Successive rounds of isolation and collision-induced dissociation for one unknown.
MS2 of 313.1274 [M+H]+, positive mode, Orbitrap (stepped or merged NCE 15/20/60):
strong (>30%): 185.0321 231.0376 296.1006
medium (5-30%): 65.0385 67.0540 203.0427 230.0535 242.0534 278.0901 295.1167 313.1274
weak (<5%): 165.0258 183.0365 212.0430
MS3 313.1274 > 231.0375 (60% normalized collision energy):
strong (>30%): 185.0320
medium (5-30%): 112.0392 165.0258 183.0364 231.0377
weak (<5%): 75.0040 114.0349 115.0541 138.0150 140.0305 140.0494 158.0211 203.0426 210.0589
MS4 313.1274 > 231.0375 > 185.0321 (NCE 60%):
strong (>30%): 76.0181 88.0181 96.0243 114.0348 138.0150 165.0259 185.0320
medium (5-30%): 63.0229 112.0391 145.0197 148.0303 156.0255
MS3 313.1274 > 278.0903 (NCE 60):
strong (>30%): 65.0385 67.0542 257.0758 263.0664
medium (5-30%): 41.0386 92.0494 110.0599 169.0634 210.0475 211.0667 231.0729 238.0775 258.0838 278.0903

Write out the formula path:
C14H16F3N4O+ -(H5NO)-> C14H11F3N3+
Q: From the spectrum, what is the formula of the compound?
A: C14H15F3N4O
Q: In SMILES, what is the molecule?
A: NC(CNC(=O)c1cccn2cc(C(F)(F)F)nc12)C1CC1
